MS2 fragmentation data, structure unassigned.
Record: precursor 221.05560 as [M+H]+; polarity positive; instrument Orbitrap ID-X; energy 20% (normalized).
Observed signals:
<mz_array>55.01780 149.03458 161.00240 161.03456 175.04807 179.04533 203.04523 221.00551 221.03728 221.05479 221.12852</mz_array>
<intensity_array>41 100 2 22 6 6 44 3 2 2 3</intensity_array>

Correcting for [M+H]+, the parent compound comes out at 221.05560 - 1.0073 = 220.0483 Da.
7 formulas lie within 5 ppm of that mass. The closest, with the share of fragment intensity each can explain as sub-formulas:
C10H8N2O4 -0.4 ppm, 96%
C8H10F2N2OS +0.6 ppm, 41%
C7H12ClF3O2 +2.4 ppm, 0%
C10H14ClFS -2.5 ppm, 0%
C5H9ClN6O2 +3.5 ppm, 21%
m/z 149.03458 -> C7H5N2O2+ (from C10H8N2O4); no match within C8H10F2N2OS.
Fragment-based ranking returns C10H8N2O4; error = -0.4 ppm, RDBE = 8.
How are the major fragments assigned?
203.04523 C10H7N2O3+, loss of water (H2O)
161.03456 C8H5N2O2+, loss of acetic acid (C2H4O2)
149.03458 C7H5N2O2+, loss of C3H4O2
55.01780 C3H3O+, loss of C7H6N2O3
Substructure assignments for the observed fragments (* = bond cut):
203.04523 *C(=O)CCN1C(=O)c2cccnc2C1=O
161.03456 *CN1C(=O)c2cccnc2C1=O
149.03458 *N1C(=O)c2cccnc2C1=O
55.01780 *CCC(*)=O
Candidate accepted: O=C(O)CCN1C(=O)c2cccnc2C1=O, C10H8N2O4.
Be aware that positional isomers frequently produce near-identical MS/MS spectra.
